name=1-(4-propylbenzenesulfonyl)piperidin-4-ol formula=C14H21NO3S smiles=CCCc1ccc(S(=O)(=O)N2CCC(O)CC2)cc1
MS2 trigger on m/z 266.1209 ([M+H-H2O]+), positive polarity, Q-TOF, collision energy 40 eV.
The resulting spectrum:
82.0655 65 C5H8N+
91.0542 999 C7H7+
103.0537 63 C8H7+
104.0618 35 C8H8+
115.0550 25
117.0702 118 C9H9+
119.0859 463 C9H11+
Collision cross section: 159.3
